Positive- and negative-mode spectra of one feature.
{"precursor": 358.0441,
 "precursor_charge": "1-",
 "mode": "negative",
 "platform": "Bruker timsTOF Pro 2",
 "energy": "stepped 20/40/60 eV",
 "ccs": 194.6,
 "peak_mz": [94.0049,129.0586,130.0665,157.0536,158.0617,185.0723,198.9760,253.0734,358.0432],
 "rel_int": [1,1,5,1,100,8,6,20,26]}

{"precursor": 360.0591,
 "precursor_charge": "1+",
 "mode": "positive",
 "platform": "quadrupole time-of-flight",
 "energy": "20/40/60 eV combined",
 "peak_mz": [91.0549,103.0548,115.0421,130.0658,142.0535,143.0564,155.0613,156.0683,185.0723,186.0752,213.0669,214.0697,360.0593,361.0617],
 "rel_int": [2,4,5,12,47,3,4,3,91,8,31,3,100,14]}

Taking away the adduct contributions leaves 359.0514 from 358.0441 as [M-H]-, 359.0518 from 360.0591 as [M+H]+.
formula	C15H13N5O2S2
fragments	from the [M-H]- precursor, 185.0723 C11H9N2O-
smiles	CSc1nnc(NC(=O)c2nn(-c3cccc(C)c3)ccc2=O)s1
